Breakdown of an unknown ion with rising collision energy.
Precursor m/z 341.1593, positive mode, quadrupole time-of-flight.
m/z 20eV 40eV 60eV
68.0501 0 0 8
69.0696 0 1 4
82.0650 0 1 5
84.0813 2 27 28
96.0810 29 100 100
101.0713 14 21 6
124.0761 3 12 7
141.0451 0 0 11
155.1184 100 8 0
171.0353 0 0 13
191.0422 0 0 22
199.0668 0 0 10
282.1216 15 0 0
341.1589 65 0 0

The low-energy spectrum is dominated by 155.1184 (C8H15N2O+), the high-energy spectrum by 96.0810 (C6H10N+).
Q: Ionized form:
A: [M+H]+
Q: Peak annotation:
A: 282.1216 C14H15F3N3+; 171.0353 C10H4FN2+; 155.1184 C8H15N2O+; 141.0451 C9H5N2+; 124.0761 C7H10NO+; 101.0713 C4H9N2O+; 96.0810 C6H10N+; 84.0813 C5H10N+
Q: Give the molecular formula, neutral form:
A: C16H19F3N4O
Q: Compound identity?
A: 2-(4-{[5-cyano-2-(trifluoromethyl)phenyl]amino}piperidin-1-yl)-N-methylacetamide
Q: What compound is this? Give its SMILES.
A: CNC(=O)CN1CCC(Nc2cc(C#N)ccc2C(F)(F)F)CC1
